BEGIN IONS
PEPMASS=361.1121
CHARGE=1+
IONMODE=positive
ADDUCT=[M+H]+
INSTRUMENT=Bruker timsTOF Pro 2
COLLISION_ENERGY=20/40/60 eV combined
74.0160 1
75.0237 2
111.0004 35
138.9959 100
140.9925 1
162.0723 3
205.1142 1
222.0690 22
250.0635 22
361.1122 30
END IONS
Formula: C19H18ClFN2O2
Compound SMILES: O=C(Nc1ccc(F)cc1)C1CCN(C(=O)c2ccc(Cl)cc2)CC1
